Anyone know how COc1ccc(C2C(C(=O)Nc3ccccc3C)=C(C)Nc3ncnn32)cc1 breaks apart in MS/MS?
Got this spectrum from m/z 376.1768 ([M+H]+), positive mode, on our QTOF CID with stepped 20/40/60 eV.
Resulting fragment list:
30-100%: m/z 269.1038 [C14H13N4O2+] / 111.0305
5-30%: m/z 109.0512 / 185.0604 [C12H9O2+] / 376.1759 [C21H22N5O2+] / 157.0652 [C11H9O+] / 142.0418 [C8H4N3+]
